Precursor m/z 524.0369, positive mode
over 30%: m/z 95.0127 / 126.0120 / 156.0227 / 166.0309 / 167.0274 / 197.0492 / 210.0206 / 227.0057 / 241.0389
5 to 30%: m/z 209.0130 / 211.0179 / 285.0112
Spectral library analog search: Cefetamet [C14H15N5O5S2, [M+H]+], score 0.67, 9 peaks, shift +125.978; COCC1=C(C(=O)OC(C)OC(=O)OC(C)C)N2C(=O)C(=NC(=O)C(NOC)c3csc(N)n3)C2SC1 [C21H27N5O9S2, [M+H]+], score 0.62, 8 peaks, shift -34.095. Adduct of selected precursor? [M+H]+. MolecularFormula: C19H17N5O7S3. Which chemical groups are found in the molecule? carboxylic acid, amide, lactam, thioether, furan, thiazole. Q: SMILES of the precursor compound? CON=C(C(=O)NC1C(=O)N2C(C(=O)O)=C(CSC(=O)c3ccco3)CSC12)c1csc(N)n1. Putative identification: Ceftiofur. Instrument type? Orbitrap ID-X. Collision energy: NCE 30.
